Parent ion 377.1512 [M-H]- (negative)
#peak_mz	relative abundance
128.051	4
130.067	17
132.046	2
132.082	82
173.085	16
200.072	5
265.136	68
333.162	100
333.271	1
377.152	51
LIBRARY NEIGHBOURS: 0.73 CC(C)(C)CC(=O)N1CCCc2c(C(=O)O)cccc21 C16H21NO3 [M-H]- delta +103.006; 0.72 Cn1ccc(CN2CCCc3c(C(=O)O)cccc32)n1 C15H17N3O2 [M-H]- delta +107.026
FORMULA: C22H22N2O4
FRAGMENTS: 333.162 C21H21N2O2-, 265.136 C17H17N2O-, 173.085 C11H11NO-, 132.082 C9H10N-, 130.067 C9H8N-
NEUTRAL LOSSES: CO2 (carbon dioxide) to 333.162
SMILES: O=C(Cc1ccc(NC(=O)C2(C(=O)O)CC2)cc1)N1CCCc2ccccc21
INSTRUMENT: Bruker timsTOF Pro 2
COLLISION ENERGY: stepped 20/40/60 eV
CCS: 198.2
